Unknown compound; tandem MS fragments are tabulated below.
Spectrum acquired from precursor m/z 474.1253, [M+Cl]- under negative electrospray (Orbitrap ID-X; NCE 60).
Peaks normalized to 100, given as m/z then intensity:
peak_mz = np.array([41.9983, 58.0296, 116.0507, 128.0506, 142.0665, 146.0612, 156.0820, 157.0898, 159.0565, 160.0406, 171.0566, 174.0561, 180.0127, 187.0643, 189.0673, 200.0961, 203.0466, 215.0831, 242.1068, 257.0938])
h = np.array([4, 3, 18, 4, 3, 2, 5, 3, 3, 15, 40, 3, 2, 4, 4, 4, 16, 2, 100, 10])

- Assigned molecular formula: C23H25N3O4S
- Structure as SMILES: CCc1noc(NC(C)=O)c1-c1ccc(C)c(S(=O)(=O)N2CCCc3ccccc32)c1
- Exam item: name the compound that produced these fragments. N-{3-ETHYL-4-[4-METHYL-3-(1,2,3,4-TETRAHYDROQUINOLINE-1-SULFONYL)PHENYL]-1,2-OXAZOL-5-YL}ACETAMIDE
